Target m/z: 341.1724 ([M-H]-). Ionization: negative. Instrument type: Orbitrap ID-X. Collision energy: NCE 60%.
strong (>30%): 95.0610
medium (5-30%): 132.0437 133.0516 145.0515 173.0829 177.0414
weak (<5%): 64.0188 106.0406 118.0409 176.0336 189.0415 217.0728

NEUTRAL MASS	342.1804
FORMULA	C17H22N6O2
RDBE	10
SMILES	CCn1c(NCCCn2nc(C)cc2C)nc2cc(C(=O)O)cnc21
